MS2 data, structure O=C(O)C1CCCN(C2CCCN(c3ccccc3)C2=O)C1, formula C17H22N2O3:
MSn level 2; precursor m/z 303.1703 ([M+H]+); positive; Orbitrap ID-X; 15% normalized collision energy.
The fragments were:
msms <- data.frame(mz = c(146.0960, 285.1599, 303.1705),
  rel_int = c(20, 5, 100))
